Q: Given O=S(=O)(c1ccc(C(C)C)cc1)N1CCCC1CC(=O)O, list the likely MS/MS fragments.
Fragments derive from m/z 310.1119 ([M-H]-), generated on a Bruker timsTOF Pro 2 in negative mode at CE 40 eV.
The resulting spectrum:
{183.0148   2, 183.0484   100 [C9H11O2S-], 198.0579   73 [C9H12NO2S-], 199.0656   24 [C9H13NO2S-], 266.1207   41 [C14H20NO2S-]}
